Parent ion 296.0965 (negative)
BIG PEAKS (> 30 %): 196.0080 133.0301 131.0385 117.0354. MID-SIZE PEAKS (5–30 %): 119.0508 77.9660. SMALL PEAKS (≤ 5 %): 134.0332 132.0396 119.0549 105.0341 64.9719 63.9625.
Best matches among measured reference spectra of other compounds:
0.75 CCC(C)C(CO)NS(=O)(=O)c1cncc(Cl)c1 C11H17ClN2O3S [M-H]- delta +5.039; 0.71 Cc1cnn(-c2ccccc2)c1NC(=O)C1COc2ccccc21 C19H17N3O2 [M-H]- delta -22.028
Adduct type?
[M-H]-
What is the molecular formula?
C14H19NO4S
Main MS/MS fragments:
196.0080 C8H6NO3S-, 119.0508 C8H7O-, 117.0354 C8H5O-, 77.9660 NO2S-, 64.9719 HO2S-
Any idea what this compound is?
N-(1-hydroxy-4-methylpentan-2-yl)-1-benzofuran-2-sulfonamide
Any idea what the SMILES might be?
CC(C)CC(CO)NS(=O)(=O)c1cc2ccccc2o1
Which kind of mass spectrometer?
Bruker timsTOF Pro 2
Energy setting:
40 eV
Collision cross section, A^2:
167.1
